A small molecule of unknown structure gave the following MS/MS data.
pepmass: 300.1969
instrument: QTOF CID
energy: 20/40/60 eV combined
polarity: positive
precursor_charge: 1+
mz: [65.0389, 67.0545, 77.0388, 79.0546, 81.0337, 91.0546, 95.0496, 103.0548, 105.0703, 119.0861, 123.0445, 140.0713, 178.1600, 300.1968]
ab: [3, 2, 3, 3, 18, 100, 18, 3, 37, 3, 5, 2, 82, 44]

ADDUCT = [M+H]+
FORMULA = C19H25NO2
GROUPS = amide, benzene ring, furan
SMILES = o1ccc(CCC(=O)NCC(Cc2ccccc2)C(C)C)c1
